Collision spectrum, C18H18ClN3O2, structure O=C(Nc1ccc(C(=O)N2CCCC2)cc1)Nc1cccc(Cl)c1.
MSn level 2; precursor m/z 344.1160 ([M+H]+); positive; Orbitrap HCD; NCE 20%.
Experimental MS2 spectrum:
(344.1155 1000)(C18H19ClN3O2+)  (273.0426 80)(C14H10ClN2O2+)  (217.0972 251)(C12H13N2O2+)
